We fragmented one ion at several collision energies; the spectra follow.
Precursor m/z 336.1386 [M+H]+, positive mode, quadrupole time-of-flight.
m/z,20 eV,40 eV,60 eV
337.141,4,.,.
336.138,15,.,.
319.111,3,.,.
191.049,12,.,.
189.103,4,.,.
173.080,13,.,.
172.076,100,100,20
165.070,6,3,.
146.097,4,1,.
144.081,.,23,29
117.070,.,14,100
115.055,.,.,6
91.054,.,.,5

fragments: 172.076 C11H10NO+, 144.081 C10H10N+
formula: C16H21N3O3S
name: [1-(4,5-dimethyl-1H-indole-2-carbonyl)pyrrolidin-2-yl]methanesulfonamide
smiles: Cc1ccc2[nH]c(C(=O)N3CCCC3CS(N)(=O)=O)cc2c1C
